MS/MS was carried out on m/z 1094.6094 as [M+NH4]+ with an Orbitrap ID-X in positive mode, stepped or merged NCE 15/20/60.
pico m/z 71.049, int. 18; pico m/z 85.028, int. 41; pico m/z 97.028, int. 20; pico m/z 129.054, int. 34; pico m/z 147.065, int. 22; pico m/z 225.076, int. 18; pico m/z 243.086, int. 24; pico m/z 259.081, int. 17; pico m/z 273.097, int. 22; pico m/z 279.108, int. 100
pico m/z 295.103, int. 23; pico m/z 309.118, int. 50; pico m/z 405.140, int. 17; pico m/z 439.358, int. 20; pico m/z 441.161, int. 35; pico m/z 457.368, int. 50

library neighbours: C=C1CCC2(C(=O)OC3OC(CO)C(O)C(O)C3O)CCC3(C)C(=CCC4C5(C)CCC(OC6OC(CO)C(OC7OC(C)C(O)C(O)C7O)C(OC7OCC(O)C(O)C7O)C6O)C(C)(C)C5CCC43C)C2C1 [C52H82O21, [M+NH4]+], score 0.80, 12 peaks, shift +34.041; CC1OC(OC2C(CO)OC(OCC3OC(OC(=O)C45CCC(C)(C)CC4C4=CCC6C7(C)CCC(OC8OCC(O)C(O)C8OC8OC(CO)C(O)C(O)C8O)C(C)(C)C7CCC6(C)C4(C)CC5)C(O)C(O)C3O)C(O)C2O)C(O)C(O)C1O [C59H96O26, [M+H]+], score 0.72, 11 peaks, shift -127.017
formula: C53H88O22
precursor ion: C53H92NO22+
class: Triterpenoids
np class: Terpenoids / Triterpenoids
name: ardisicrenoside A
smiles: CC1OC(OC2C(OC3COC(OC4CCC5(C)C(CCC6(C)C5CCC57OCC8(CCC(C)(CO)CC85)C(O)CC67C)C4(C)C)C(OC4OC(CO)C(O)C(O)C4O)C3O)OC(CO)C(O)C2O)C(O)C(O)C1O
